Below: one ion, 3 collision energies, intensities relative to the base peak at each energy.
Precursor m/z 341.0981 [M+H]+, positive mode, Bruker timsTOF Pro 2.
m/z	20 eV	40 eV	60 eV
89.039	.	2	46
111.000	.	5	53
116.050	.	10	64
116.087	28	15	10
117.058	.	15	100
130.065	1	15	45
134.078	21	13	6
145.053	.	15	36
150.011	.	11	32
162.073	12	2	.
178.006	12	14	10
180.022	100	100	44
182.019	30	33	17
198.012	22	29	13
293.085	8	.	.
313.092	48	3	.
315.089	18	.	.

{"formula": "C15H15ClF2N4O", "smiles": "O=C(c1cn(-c2ccccc2Cl)nn1)N1CCCCC1C(F)F"}
